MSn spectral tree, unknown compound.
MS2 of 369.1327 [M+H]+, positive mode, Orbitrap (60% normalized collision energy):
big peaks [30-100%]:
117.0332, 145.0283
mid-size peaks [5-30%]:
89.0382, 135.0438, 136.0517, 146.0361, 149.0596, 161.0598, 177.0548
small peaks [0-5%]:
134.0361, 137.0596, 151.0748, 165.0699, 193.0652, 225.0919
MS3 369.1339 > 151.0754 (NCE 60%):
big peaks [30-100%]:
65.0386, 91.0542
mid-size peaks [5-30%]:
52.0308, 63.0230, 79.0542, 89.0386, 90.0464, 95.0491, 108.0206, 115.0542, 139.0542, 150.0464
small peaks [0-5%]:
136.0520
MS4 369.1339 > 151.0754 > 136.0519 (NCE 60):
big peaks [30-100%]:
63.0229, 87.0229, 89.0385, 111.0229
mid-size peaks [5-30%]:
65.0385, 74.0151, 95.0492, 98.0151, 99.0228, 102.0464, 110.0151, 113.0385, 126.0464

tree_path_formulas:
C21H21O6+ -(C12H10O4)-> C9H11O2+ -(CH3)-> C8H8O2+
What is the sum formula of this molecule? C21H20O6. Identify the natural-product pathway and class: Shikimates and Phenylpropanoids; Diarylheptanoids; Linear diarylheptanoids. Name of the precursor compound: curcumin. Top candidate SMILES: COc1cc(C=CC(=O)CC(=O)C=Cc2ccc(O)c(OC)c2)ccc1O. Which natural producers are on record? Curcuma longa, Curcuma xanthorrhiza, Zingiber zerumbet, Zingiber purpureum and others.
